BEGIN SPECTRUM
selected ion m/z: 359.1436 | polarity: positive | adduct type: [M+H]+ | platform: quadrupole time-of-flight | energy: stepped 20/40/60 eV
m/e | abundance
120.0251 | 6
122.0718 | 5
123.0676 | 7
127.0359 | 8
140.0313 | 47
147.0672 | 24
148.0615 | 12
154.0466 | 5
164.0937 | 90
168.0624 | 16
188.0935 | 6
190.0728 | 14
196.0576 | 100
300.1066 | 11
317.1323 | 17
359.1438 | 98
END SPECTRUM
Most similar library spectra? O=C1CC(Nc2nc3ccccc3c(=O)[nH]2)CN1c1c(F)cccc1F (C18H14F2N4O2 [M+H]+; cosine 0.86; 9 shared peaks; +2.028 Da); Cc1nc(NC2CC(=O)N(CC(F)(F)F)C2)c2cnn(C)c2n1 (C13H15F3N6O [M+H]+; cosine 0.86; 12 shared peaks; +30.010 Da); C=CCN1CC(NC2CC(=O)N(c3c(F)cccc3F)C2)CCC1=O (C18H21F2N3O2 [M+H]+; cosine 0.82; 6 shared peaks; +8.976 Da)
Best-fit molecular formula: C17H16F2N6O
What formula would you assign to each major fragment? 317.1323 C15H15F2N6+, 196.0576 C10H8F2NO+, 168.0624 C9H8F2N+, 148.0615 C6H6N5+, 140.0313 C7H4F2N+
Output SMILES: Cc1nc(NC2CC(=O)N(c3c(F)cccc3F)C2)c2cnn(C)c2n1
